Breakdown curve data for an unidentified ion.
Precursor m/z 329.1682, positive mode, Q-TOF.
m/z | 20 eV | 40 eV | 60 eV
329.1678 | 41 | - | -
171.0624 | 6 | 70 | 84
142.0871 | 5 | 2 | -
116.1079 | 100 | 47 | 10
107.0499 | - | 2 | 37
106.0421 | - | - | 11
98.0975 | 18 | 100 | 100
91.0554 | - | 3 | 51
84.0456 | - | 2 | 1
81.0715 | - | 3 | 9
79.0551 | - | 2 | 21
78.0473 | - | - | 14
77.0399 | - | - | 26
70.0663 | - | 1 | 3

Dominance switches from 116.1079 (C6H14NO+) to 98.0975 (C6H12N+) across the collision energy range.
1. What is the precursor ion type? [M+H]+
2. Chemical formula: C16H22F2N2O3
3. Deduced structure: CC1CN(C(=O)NCc2cccc(OCC(F)F)c2)CC(C)O1
